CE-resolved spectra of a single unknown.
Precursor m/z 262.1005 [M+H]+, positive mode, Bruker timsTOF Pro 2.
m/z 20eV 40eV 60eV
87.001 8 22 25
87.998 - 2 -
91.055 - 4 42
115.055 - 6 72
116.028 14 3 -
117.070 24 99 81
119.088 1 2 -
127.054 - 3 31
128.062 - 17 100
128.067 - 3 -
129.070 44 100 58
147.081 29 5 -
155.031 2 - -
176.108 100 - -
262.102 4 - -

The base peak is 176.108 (C11H14NO+) when the collision energy is low and 128.062 (C10H8+) when it is high.
Which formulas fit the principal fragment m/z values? 176.108 C11H14NO+; 147.081 C10H11O+; 129.070 C10H9+; 128.062 C10H8+; 127.054 C10H7+; 117.070 C9H9+; 116.028 C3H6N3S+; 115.055 C9H7+
Q: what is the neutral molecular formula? C13H15N3OS
Tentative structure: OCC1(NCc2nncs2)Cc2ccccc2C1
